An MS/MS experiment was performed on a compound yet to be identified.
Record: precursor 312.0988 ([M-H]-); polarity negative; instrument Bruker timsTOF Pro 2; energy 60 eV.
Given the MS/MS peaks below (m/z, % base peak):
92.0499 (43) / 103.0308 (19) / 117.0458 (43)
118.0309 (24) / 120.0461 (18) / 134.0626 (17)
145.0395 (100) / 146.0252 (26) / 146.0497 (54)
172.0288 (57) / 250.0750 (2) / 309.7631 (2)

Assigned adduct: [M-H]-. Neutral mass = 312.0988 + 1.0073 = 313.1061 Da.
47 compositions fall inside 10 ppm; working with C16H15N3O4 (-0.6 ppm; RDBE 11).
Which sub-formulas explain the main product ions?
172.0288 C9H4N2O2-, loss of C7H10NO2
146.0497 C8H6N2O-, loss of C8H8NO3
146.0252 C8H4NO2-, loss of C8H10N2O2
117.0458 C7H5N2-, loss of C9H9NO4
92.0499 C6H6N-, loss of C10H8N2O4
Substructure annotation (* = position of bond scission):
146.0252 *C(=O)Nc1ccc(C(*)=O)cc1
92.0499 *Nc1ccc(*)cc1
Identity: 2-{[4-(pyridine-2-amido)phenyl]formamido}propanoic acid, C16H15N3O4, structure CC(NC(=O)c1ccc(NC(=O)c2ccccn2)cc1)C(=O)O.
